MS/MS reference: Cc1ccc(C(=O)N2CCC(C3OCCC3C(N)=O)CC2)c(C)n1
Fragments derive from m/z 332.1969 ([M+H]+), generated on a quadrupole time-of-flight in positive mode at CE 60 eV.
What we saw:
77.0394 23 C6H5+
78.0350 2 C5H4N+
79.0550 23 C6H7+
91.0423 4 C6H5N+
93.0576 2 C6H7N+
106.0656 100 C7H8N+
108.0813 8 C7H10N+
134.0605 24 C8H8NO+
136.0762 13 C8H10NO+
